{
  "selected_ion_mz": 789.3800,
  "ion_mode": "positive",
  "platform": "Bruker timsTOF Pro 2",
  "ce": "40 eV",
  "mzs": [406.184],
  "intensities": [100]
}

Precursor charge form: [2M+Na]+
What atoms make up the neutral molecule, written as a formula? C20H25N5O3
Substructures: alcohol; methoxy; benzene ring; pyrrolidine; imidazole; pyrimidine
Tentative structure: COc1ccccc1COCC(O)Cn1cnc2c(N3CCCC3)ncnc21
